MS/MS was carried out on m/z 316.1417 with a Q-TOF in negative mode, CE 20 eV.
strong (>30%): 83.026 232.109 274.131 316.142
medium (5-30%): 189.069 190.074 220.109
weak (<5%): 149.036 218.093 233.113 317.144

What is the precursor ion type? [M-H]-. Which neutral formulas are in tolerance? C15H19N5O3 (+0.6 ppm), C13H21F2N5S (+1.3 ppm), C15H19F4N3 (-8.0 ppm); 31 CHNOPSFCl formulas within 10 ppm. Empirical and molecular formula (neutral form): C15H19N5O3. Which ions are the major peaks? 274.131 C13H16N5O2-, 232.109 C12H14N3O2-, 220.109 C11H14N3O2-, 189.069 C10H9N2O2-, 83.026 C3H3N2O-. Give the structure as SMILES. o1nc(CN(C)C2CCN(C(=O)c3ccc(O)nc3)C2)nc1C.
